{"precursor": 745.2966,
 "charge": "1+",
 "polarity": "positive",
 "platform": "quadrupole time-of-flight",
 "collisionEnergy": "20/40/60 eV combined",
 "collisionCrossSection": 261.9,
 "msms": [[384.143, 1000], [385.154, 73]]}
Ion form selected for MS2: [2M+Na]+
Candidate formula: C20H19N5O2
What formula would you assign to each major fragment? 384.143 C20H19N5NaO2+
